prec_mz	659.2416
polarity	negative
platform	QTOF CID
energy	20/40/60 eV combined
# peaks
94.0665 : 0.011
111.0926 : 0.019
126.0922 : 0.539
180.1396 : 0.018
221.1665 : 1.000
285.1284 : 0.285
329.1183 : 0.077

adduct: [2M-H]-
formula: C14H22N2O5S
precursor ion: C28H43N4O10S2-
groups: carboxylic acid, sulfone
smiles: CCCC(C(=O)O)S(=O)(=O)Cc1noc(C2CCCCC2)n1
